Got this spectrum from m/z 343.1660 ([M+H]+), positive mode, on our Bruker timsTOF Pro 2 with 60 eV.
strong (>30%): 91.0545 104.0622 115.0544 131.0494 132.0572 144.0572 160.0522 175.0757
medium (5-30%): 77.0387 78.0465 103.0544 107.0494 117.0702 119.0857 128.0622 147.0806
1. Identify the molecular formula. C19H22N2O4
2. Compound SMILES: COc1cccc2cc(C(C)NC(=O)C3CC(=O)N(C4CC4)C3)oc12
